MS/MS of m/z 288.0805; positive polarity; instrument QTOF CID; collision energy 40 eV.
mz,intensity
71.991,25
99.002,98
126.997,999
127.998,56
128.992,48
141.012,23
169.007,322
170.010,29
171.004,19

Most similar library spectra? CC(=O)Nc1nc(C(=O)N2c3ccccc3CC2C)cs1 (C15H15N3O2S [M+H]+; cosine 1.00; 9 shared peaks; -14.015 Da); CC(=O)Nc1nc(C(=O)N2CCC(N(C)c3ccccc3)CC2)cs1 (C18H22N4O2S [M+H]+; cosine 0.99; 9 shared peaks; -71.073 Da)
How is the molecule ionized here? [M+H]+
What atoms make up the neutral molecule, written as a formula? C14H13N3O2S
What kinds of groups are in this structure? amide, benzene ring, thiazole
SMILES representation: c12ccccc1CCN2C(=O)c1csc(NC(C)=O)n1
